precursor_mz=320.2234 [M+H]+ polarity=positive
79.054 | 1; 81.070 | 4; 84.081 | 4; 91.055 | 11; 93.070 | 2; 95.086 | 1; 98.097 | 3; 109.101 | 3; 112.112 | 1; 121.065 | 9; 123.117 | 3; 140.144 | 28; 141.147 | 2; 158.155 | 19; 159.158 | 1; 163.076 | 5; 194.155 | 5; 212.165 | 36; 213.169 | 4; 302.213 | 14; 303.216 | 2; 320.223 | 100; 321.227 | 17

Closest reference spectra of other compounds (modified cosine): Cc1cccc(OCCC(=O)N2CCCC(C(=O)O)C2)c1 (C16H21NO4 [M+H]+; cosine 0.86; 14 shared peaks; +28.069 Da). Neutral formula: C19H29NO3. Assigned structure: C1CCN(C(=O)CCOc2cccc(C)c2)CC1(CO)C(C)C. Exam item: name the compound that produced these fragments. 1-[3-(hydroxymethyl)-3-(propan-2-yl)piperidin-1-yl]-3-(3-methylphenoxy)propan-1-one. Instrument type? Bruker timsTOF Pro 2. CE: 20/40/60 eV combined.
